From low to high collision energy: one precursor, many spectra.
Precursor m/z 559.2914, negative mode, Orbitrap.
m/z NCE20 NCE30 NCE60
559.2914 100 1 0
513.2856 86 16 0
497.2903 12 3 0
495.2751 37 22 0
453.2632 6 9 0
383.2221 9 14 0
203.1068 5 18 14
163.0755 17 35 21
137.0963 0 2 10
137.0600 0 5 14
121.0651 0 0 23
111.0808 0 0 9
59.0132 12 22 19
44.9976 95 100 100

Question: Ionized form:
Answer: [M+HCOO]-
Question: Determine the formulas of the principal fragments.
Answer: 513.2856 C30H41O7-; 497.2903 C30H41O6-; 495.2751 C30H39O6-; 383.2221 C24H31O4-; 203.1068 C13H15O2-; 163.0755 C10H11O2-; 137.0600 C8H9O2-; 121.0651 C8H9O-
Question: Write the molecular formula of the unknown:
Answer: C30H42O7
Question: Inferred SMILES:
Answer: CC(C)(O)C=CC(=O)C(C)(O)C1C(O)CC2(C)C3CC=C4C(C=C(O)C(=O)C4(C)C)C3(C)C(=O)CC12C
Question: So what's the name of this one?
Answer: Cucurbitacin I
Question: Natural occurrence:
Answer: Ecballium elaterium, Bryonia dioica, among others
